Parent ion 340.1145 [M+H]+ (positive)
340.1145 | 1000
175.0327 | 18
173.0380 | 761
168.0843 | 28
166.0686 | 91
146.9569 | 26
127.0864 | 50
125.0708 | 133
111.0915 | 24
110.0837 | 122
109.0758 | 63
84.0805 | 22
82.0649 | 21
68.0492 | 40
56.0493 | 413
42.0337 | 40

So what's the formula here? C15H21N3O2S2. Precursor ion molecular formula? C15H22N3O2S2+. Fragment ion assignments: 173.0380 C6H9N2O2S+; 110.0837 C6H10N2+; 56.0493 C3H6N+. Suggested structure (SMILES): Cc1nn(C)c(C)c1S(=O)(=O)N1CCC(c2ccsc2)CC1. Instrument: Orbitrap ID-X. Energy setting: merged NCE 20/45/60.
